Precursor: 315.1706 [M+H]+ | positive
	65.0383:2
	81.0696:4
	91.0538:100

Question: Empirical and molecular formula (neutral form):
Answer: C18H22N2O3
Question: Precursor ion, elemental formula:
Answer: C18H23N2O3+
Question: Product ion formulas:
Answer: 91.0538 C7H7+, 81.0696 C6H9+
Question: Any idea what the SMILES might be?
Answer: N#CCCN(Cc1ccccc1)C(=O)C1CCCCC1C(=O)O
Question: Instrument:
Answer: Orbitrap ID-X
Question: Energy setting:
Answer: NCE 60
